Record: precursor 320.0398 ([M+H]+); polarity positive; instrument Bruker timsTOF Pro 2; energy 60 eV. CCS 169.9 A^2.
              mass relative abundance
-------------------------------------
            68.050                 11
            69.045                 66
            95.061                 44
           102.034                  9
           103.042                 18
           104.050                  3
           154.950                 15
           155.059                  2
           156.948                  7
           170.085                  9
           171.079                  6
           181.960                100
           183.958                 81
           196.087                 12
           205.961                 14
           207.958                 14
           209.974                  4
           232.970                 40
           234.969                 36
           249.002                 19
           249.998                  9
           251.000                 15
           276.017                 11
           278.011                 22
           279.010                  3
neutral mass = 319.0320
precursor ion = C14H15BrN3O+
fragments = 232.970 C10H6BrN2+, 196.087 C12H10N3+, 154.950 C6H4Br+
formula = C14H14BrN3O
rdbe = 9
groups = alcohol; aniline nitrogen; benzene ring; pyrimidine; aryl bromide
smiles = OC1CC(Nc2ccnc(-c3ccc(Br)cc3)n2)C1
